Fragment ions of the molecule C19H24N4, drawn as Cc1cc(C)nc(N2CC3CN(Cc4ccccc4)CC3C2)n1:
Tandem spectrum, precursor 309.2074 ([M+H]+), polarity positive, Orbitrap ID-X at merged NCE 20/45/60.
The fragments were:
309.208 100 C19H25N4+
91.054 88 C7H7+
174.102 14 C10H12N3+
150.102 12 C8H12N3+
217.145 6 C12H17N4+
172.087 3 C10H10N3+
109.076 3 C6H9N2+
44.049 2 C2H6N+
